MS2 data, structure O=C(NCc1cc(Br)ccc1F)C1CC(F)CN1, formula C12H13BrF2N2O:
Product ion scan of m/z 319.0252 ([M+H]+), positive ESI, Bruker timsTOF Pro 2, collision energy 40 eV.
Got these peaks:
strong (>30%): 88.0560 [C4H7FN+]
medium (5-30%): 68.0498 [C4H6N+] 186.9556 [C7H5BrF+]
CCS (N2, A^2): 168.2
